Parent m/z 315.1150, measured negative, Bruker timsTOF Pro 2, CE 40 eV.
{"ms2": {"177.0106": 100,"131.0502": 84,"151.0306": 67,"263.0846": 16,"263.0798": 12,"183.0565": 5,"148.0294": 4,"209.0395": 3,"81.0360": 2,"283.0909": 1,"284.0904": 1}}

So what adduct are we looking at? [M-H]-
Monoisotopic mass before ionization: 316.1223
What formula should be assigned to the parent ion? C17H16FN2O3-
Which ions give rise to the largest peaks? 177.0106 C8H2FN2O2-; 131.0502 C9H7O-
Give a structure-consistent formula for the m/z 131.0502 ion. C9H7O-
What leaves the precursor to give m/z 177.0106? C9H14O
Neutral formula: C17H17FN2O3
Ring/double-bond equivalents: 10
Functional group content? amide, methoxy, carbamate, benzene ring, aryl fluoride
Deduced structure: COC(=O)Nc1cc(NC(=O)Cc2ccc(C)cc2)ccc1F
